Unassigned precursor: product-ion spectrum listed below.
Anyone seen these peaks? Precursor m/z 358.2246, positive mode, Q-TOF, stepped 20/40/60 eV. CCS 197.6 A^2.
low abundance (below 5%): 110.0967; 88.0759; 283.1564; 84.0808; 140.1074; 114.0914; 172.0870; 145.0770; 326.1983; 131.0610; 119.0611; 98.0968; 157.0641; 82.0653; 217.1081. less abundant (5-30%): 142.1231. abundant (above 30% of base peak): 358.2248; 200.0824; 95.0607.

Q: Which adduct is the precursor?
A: [M+H]+
Q: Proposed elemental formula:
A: C19H27N5O2
Q: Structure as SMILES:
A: COCCN1CCC(NC(=O)c2ccc(-n3nc(C)cc3C)nc2)CC1
